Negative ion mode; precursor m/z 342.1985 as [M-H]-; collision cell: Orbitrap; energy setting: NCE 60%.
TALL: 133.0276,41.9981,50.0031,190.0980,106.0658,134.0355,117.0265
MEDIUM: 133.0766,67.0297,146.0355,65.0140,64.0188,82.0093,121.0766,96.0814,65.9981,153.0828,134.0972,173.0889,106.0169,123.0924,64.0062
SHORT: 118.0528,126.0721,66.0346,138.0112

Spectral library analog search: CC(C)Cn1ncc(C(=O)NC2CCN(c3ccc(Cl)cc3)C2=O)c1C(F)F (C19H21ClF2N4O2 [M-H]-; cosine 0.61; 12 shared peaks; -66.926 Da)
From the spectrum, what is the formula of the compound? C17H27F2N3O2
Assigned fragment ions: 190.0980 C10H12N3O-, 133.0766 C8H9N2-, 117.0265 C4H3F2N2-, 106.0658 C7H8N-, 41.9981 CNO-
Is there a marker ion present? 41.9981 = cyanate
Please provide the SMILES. CC(C)Cn1ncc(C(=O)NCC2(O)CCCCCC2)c1C(F)F
